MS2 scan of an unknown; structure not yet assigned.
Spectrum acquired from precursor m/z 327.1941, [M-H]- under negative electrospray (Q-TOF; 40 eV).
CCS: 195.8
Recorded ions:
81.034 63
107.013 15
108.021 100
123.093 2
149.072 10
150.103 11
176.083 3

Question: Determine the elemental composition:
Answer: C17H24N6O
Question: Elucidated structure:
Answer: N(C(=O)Nc1cnn(C(C)C2CC2)c1)c1cnn(C2CCCC2)c1
Question: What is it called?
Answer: 1-(1-cyclopentyl-1H-pyrazol-4-yl)-3-[1-(1-cyclopropylethyl)-1H-pyrazol-4-yl]urea
